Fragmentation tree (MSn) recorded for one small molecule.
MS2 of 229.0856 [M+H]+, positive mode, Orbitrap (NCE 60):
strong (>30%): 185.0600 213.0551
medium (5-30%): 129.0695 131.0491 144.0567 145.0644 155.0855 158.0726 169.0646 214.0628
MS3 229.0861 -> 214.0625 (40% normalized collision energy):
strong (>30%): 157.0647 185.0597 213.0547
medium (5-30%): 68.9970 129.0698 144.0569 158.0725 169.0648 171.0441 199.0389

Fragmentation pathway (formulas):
C14H13O3+ -(CH3)-> C13H10O3+
Formula	C14H12O3
Class	Phenylpropanoids and polyketides > Coumarins and derivatives
Name	Xanthyletin
Smiles	CC1(C)C=Cc2cc3ccc(=O)oc3cc2O1
Main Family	Rutaceae
